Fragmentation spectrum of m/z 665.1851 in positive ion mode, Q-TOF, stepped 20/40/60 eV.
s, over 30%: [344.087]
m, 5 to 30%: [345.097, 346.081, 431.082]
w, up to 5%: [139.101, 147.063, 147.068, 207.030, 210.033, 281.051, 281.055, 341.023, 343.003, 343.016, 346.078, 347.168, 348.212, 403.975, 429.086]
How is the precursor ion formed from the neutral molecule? [2M+Na]+. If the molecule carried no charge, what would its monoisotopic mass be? 321.0970. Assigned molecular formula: C15H19N3OS2. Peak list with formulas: 344.087 C15H19N3NaOS2+.
